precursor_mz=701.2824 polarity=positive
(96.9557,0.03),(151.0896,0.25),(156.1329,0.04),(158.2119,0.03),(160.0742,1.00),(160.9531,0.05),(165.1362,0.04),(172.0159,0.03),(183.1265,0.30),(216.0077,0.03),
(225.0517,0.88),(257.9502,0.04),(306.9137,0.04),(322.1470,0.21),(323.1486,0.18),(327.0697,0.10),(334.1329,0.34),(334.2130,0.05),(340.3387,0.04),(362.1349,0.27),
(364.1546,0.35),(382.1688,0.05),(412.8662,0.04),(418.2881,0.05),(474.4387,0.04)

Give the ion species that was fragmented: [2M+Na]+
Computed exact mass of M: 339.1471
Give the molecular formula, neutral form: C20H21NO4
Predicted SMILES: c1cccc2c1CC(CC(=O)N(C)c1ccccc1OC)(C(=O)O)C2
Compound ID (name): 2-{[(2-methoxyphenyl)(methyl)carbamoyl]methyl}-2,3-dihydro-1H-indene-2-carboxylic acid
MS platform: Bruker timsTOF Pro 2
CE: 60 eV
Collision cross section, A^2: 265.6
